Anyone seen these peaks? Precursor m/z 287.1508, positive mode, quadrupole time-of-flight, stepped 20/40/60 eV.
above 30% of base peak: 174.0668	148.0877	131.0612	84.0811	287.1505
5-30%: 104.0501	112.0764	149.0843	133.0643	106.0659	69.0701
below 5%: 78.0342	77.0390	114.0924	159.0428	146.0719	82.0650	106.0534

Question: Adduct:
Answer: [M+H]+
Question: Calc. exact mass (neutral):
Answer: 286.1430
Question: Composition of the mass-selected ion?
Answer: C15H19N4O2+
Question: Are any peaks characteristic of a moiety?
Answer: 84.0811 = tetrahydropyridinium (piperidine type)
Question: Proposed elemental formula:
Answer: C15H18N4O2
Question: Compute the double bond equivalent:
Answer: 9
Question: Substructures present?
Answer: lactam, pyridine
Question: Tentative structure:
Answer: C1(C)(c2nc(-c3ncccc3CC)no2)CCCNC1=O
Question: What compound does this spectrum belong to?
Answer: 3-[3-(3-ethylpyridin-2-yl)-1,2,4-oxadiazol-5-yl]-3-methylpiperidin-2-one
